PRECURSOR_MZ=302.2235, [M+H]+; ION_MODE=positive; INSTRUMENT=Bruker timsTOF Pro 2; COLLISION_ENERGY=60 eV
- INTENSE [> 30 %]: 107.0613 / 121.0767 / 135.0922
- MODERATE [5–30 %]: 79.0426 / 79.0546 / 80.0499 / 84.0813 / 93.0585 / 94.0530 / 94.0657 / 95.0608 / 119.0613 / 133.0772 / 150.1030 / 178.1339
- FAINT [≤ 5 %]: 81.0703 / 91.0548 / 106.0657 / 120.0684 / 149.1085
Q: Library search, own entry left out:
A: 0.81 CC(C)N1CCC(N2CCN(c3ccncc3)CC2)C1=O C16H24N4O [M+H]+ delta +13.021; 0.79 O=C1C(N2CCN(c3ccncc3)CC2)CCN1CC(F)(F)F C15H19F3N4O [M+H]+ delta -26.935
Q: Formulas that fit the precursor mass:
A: C18H27N3O (+2.7 ppm), C16H32NO2P (-2.8 ppm), C8H25F2N9O (+4.0 ppm), C15H31N3OS (-8.5 ppm); 8 CHNOPSFCl formulas within 10 ppm
Q: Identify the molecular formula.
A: C18H27N3O
Q: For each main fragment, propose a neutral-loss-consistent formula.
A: 135.0922 C8H11N2+; 121.0767 C7H9N2+; 107.0613 C6H7N2+; 94.0657 C6H8N+; 79.0426 C5H5N+
Q: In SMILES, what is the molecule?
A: CC(C)CC1CC1C(=O)N1CCCN(c2ccncc2)CC1
Q: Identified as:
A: rac-1-[(1R,2R)-2-(2-methylpropyl)cyclopropanecarbonyl]-4-(pyridin-4-yl)-1,4-diazepane
